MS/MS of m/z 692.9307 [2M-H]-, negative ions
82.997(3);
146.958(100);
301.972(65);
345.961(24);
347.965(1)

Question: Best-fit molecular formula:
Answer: C12H10ClNO5S2
Question: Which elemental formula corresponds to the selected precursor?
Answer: C24H19Cl2N2O10S4-
Question: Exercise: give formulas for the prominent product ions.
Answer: 345.961 C12H9ClNO5S2-; 301.972 C11H9ClNO3S2-; 146.958 C4H3O2S2-; 82.997 C4H3S-
Question: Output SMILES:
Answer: Cc1cc(Cl)cc(NS(=O)(=O)c2csc(C(=O)O)c2)c1O
Question: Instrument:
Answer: Bruker timsTOF Pro 2
Question: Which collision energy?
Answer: 40 eV
Question: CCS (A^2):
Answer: 231.4
